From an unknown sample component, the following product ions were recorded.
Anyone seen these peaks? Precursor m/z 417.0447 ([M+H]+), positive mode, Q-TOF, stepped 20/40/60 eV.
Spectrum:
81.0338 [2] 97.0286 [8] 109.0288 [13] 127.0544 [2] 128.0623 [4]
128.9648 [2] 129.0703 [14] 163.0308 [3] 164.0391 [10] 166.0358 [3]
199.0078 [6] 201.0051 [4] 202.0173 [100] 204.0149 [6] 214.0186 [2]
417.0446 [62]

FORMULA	C17H18Cl2N2O4S
SMILES	CNS(=O)(=O)c1cc(C(=O)N2CCc3c(Cl)cc(Cl)cc3C2C)c(C)o1
NAME	4-(5,7-dichloro-1-methyl-1,2,3,4-tetrahydroisoquinoline-2-carbonyl)-N,5-dimethylfuran-2-sulfonamide
